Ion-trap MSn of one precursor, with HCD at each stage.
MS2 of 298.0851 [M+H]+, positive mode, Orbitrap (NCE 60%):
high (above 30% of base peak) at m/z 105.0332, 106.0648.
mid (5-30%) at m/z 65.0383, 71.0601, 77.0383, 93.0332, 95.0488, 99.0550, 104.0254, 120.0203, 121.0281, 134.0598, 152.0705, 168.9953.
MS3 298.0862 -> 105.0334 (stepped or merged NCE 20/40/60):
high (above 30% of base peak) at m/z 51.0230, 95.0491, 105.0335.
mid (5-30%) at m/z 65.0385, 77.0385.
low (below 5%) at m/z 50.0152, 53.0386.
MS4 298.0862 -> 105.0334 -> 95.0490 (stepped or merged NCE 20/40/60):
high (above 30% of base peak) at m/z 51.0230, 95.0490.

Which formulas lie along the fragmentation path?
C12H16N3O4S+ -(C5H11N3O3S)-> C7H5O+
1. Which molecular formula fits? C12H15N3O4S
2. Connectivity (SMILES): CNC(=O)c1cccc(S(=O)(=O)N2CCNC(=O)C2)c1
